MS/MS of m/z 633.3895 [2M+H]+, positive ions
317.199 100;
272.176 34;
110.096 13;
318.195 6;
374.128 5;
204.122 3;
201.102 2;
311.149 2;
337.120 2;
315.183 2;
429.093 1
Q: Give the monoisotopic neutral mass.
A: 316.1899
Q: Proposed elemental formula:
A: C17H24N4O2
Q: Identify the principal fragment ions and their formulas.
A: 317.199 C17H25N4O2+; 272.176 C16H22N3O+; 110.096 C7H12N+
Q: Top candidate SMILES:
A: Cc1ccncc1C(=O)N1CCC(N2CCCC2C(N)=O)CC1
Q: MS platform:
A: Bruker timsTOF Pro 2
Q: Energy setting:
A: stepped 20/40/60 eV
Q: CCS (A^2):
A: 238.0
